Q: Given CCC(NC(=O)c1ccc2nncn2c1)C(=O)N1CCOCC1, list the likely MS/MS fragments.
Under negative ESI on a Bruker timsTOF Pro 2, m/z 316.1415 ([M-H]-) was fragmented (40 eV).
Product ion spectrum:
| mass/charge | RelativeIntensity |
| ----- | ----- |
| 91.0306 | 12 |
| 118.0410 | 100 |
| 156.0435 | 7 |
| 169.0514 | 12 |
| 170.0603 | 4 |
| 171.0305 | 4 |
| 172.0391 | 21 |
| 185.0829 | 4 |
| 200.0342 | 12 |
| 201.0417 | 25 |
| 201.0782 | 6 |
| 229.0738 | 11 |
CCS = 177.1
